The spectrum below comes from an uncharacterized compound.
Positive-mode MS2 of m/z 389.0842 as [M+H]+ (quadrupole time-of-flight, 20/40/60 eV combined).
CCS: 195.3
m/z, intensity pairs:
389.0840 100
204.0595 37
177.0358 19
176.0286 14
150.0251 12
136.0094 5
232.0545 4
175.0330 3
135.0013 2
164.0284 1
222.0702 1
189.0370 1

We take [M+H]+, so the intact neutral weighs 389.0842 - 1.0073 = 388.0769 Da.
199 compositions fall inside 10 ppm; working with C18H17ClN4O2S (+2.2 ppm; RDBE 12).
Annotated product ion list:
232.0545 C11H10N3OS+, loss of C7H8ClNO
204.0595 C10H10N3S+, loss of C8H8ClNO2
136.0094 C6H4N2S+, loss of C12H14ClN2O2
Bond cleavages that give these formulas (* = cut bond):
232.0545 *C(=O)C1CCCN1c1ncnc2sccc12
204.0595 *C1CCCN1c1ncnc2sccc12
136.0094 *c1ncnc2sccc12
Final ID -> COc1cc(NC(=O)C2CCCN2c2ncnc3sccc23)ccc1Cl | C18H17ClN4O2S
